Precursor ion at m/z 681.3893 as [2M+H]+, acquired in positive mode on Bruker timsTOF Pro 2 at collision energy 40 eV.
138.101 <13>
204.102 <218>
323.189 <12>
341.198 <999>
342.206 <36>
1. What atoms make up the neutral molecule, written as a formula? C19H24N4O2
2. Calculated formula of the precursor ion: C38H49N8O4+
3. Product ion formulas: 341.198 C19H25N4O2+; 204.102 C12H14NO2+
4. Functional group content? carboxylic acid, tertiary amine, benzene ring, pyrrolidine
5. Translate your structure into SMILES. O=C(O)C1CN(Cc2nnc3n2CCCCC3)CC1c1ccccc1
